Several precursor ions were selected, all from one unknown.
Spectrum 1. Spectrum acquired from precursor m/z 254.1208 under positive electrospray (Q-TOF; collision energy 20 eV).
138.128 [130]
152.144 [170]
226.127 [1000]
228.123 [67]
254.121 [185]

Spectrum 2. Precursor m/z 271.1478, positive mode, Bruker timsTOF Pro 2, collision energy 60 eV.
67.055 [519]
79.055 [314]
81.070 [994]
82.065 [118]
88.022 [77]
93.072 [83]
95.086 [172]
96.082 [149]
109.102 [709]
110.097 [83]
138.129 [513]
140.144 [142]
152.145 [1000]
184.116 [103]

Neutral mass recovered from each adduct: 270.1401 from 254.1208 as [M+H-NH3]+; 270.1405 from 271.1478 as [M+H]+.
FORMULA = C13H22N2O2S
FRAGMENTS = from the [M+H]+ precursor, 152.145 C10H18N+; 138.129 C9H16N+; 109.102 C8H13+; 81.070 C6H9+; 67.055 C5H7+
SMILES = NC(=O)CSCC(=O)N1CCC2CCCCC2C1
